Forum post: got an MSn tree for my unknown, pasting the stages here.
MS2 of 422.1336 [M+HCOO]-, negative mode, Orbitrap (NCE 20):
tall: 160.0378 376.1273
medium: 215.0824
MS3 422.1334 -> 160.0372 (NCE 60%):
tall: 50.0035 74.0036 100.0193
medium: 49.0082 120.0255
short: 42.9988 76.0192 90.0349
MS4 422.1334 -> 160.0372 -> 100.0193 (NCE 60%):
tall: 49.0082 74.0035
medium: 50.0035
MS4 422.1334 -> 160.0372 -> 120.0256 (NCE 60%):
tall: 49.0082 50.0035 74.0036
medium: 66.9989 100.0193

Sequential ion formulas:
C20H19F3N3O4- -(C13H14N2O4)-> C7H5F3N- -(F3H3)-> C7H2N-
C20H19F3N3O4- -(C13H14N2O4)-> C7H5F3N- -(F2H2)-> C7H3FN-
Q: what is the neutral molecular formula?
C19H18F3N3O2
Annotated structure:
O=C(NCC1CC(=O)N(c2ccccc2)C1)Nc1ccccc1C(F)(F)F
